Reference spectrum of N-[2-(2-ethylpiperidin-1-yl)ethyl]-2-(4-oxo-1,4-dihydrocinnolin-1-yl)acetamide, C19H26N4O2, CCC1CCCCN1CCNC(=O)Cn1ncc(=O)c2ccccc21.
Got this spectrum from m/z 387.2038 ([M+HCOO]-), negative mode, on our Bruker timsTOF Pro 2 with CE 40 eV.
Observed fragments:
[
102.035, 18
104.051, 3
116.052, 3
129.045, 100
131.061, 38
132.045, 13
145.041, 15
159.056, 40
195.124, 6
]
Collision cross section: 195.2
